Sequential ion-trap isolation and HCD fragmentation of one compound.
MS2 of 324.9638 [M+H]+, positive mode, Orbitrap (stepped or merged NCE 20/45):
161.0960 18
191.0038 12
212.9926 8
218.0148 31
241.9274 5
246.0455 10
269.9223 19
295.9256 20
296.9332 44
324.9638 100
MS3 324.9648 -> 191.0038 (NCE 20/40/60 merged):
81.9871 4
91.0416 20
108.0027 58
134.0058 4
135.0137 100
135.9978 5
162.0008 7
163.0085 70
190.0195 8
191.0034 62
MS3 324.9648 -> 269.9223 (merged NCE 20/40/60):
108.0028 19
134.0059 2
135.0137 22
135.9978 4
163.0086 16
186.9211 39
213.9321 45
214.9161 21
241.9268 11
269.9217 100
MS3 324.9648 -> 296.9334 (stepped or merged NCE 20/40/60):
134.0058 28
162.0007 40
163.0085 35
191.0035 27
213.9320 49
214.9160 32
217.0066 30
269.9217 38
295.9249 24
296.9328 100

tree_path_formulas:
C12H10BrN2O2S+ -(C3H5N)-> C9H5BrNO2S+
C12H10BrN2O2S+ -(C2H4)-> C10H6BrN2O2S+
formula: C12H9BrN2O2S
smiles: CCOc1c(Br)ccc2c1sc1nc[nH]c(=O)c12
